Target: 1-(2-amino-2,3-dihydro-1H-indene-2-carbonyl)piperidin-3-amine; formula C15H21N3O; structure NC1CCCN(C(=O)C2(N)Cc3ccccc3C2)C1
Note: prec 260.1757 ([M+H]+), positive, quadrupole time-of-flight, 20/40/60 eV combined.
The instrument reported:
84.0810: 479 "C5H10N+" / 91.0545: 28 "C7H7+" / 101.1075: 132 "C5H13N2+" / 105.0694: 27 "C8H9+" / 115.0544: 232 "C9H7+" / 117.0573: 279 "C8H7N+" / 121.0752: 27 "C7H9N2+" / 127.0867: 56 "C6H11N2O+" / 130.0651: 77 "C9H8N+" / 131.0716: 40 "C9H9N+" / 132.0812: 999 "C9H10N+" / 143.0502: 38 "C10H7O+" / 243.1504: 21 "C15H19N2O+" / 260.1762: 772 "C15H22N3O+"
Collision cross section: 166.3
